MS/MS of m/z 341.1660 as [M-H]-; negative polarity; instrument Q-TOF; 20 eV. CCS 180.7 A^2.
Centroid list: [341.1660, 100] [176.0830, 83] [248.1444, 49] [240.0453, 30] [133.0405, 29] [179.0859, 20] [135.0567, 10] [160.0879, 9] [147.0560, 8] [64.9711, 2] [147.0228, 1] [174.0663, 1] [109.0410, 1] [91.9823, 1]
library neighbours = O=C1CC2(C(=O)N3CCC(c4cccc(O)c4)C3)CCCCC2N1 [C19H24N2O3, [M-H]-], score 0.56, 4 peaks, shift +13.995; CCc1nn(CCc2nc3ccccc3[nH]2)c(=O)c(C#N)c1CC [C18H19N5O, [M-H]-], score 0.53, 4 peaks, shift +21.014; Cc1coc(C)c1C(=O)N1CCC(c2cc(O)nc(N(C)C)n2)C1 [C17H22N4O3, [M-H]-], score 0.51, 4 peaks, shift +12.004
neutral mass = 342.1726
candidate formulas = C15H26N4O3S (+2.1 ppm), C10H27ClN8OS (+4.6 ppm), C12H28Cl2N6O (+9.1 ppm); 47 CHNOPSFCl formulas within 10 ppm
formula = C15H26N4O3S
precursor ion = C15H25N4O3S-
groups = amide; sulfonamide; piperazine
smiles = CCCN(CCC)S(=O)(=O)N1CCN(C(=O)c2ccc[nH]2)CC1
